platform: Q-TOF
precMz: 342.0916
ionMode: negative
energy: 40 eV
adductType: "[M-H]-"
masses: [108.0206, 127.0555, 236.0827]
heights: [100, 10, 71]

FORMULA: C17H17N3O3S
PRECURSOR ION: C17H16N3O3S-
FRAGMENTS: 236.0827 C14H10N3O-, 127.0555 C10H7-, 108.0206 C4H2N3O-
SMILES: c1cccc2cc(C(=O)Nc3ccn(CCS(C)(=O)=O)n3)ccc12
